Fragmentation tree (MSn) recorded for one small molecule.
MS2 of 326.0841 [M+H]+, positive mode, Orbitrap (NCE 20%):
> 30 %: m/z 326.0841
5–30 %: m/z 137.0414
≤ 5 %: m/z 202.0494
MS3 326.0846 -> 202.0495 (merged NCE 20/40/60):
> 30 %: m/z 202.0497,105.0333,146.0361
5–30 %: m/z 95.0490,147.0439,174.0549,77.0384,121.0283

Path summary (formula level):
C18H16NO3S+ -(C7H8S)-> C11H8NO3+
1. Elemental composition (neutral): C18H15NO3S
2. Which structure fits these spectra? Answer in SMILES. O=C(c1cc(=O)c2ccccc2o1)N1CCC(c2cccs2)C1
